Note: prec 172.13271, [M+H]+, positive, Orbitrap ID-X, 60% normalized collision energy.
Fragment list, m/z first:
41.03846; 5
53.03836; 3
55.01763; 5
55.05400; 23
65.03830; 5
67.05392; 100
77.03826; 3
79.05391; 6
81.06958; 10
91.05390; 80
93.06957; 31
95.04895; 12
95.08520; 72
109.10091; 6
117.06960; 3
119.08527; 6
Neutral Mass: 171.1259
Precursor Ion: C9H18NO2+
Fragments: 119.08527 C9H11+, 95.08520 C7H11+, 95.04895 C6H7O+, 93.06957 C7H9+, 91.05390 C7H7+, 81.06958 C6H9+, 67.05392 C5H7+, 55.05400 C4H7+
Formula: C9H17NO2
Rdbe: 2
Groups: carboxylic acid; primary amine
Smiles: C(CC(=O)O)C1CCCCC1N
